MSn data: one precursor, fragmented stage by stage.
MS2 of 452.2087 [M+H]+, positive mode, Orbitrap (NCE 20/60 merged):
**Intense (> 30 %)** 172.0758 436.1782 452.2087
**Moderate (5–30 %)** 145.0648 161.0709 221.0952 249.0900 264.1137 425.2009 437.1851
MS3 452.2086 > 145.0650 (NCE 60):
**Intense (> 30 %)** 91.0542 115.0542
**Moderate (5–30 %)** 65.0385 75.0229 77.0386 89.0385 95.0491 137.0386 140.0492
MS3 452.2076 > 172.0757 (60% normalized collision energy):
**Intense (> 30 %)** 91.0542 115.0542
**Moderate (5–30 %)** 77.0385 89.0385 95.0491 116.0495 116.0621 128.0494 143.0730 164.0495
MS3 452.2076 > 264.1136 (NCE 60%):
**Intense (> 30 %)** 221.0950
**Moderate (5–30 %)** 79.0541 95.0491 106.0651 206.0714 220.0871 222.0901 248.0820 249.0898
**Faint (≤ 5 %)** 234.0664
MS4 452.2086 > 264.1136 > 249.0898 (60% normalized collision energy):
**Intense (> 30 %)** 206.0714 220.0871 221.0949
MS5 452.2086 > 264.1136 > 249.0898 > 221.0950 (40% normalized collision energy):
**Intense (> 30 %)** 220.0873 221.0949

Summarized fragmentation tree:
C27H26N5O2+ -(C17H17N5O)-> C10H9O+
C27H26N5O2+ -(C16H16N4O)-> C11H10NO+
C27H26N5O2+ -(C11H12N2O)-> C16H14N3O+ -(CH3)-> C15H11N3O+ -(CO)-> C14H11N3+
FORMULA	C27H25N5O2
SMILES	COc1ccc2c(Nc3cc(NC(=O)c4cccc(C(C)(C)C#N)c4)ccc3C)ncnc2c1
